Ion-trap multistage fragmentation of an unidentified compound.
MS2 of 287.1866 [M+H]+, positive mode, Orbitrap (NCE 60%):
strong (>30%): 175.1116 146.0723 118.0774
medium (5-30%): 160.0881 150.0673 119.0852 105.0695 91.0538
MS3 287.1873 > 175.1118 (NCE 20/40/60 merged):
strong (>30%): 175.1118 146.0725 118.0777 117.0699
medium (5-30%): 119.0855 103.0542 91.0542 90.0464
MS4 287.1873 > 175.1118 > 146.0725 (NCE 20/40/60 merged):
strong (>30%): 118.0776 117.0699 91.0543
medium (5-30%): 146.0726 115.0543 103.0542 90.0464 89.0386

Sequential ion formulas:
C16H23N4O+ -(C4H8N4)-> C12H15O+ -(C2H5)-> C10H10O+
What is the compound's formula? C16H22N4O
Propose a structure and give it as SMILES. CCn1cnnc1NC(=O)c1ccc(C(C)(C)CC)cc1
